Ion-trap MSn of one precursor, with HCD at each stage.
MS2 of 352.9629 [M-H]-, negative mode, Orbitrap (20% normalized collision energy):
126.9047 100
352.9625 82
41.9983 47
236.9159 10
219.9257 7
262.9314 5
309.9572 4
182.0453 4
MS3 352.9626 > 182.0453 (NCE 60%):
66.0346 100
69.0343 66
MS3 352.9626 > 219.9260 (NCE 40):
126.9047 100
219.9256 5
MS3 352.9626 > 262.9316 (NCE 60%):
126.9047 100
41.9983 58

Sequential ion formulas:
C9H10IN2O5- -(CH2INO)-> C8H8NO4-
C9H10IN2O5- -(C3H6O3)-> C6H4IN2O2-
Formula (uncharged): C9H11IN2O5. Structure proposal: n1(C2CC(O)C(CO)O2)cc(I)c(=O)[nH]c1=O. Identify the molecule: idoxuridine.
